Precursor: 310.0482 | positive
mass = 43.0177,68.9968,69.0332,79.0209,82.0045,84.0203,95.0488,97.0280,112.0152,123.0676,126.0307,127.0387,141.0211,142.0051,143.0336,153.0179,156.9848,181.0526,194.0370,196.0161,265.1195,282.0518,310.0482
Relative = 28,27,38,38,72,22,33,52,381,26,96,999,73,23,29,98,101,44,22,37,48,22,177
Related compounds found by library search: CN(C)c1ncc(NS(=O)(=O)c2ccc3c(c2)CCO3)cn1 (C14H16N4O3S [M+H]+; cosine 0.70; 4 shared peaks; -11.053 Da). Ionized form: [M+H]+. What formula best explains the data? C14H12ClNO5. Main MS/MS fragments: 153.0179 C7H5O4+, 127.0387 C6H7O3+, 97.0280 C5H5O2+, 69.0332 C4H5O+. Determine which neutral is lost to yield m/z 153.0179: C7H8ClNO. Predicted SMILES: COc1ccc(NC(=O)c2cc(=O)c(OC)co2)cc1Cl. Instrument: Orbitrap ID-X. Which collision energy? NCE 45%.
